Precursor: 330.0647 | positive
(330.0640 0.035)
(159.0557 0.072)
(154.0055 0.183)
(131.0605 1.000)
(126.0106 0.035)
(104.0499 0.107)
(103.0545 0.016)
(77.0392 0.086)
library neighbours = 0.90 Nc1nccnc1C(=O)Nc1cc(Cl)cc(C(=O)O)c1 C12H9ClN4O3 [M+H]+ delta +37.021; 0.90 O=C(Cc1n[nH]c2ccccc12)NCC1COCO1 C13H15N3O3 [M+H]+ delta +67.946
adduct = [M+H]+
neutral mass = 329.0567
candidate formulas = C12H13FN3O5P (-0.8 ppm), C16H12ClN3O3 (+2.1 ppm), C11H17F2NO4S2 (+2.2 ppm), C14H16FNO3S2 (+5.7 ppm), C11H12ClF4N3O2 (+6.1 ppm); 82 CHNOPSFCl formulas within 10 ppm
formula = C16H12ClN3O3
fragments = 159.0557 C9H7N2O+, 154.0055 C7H5ClNO+, 131.0605 C8H7N2+, 126.0106 C6H5ClN+, 77.0392 C6H5+
smiles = O=C(Cc1n[nH]c2ccccc12)Nc1cc(Cl)cc(C(=O)O)c1
name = 3-chloro-5-[2-(1H-indazol-3-yl)acetamido]benzoic acid
instrument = Bruker timsTOF Pro 2
collision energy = 20/40/60 eV combined
ccs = 184.2
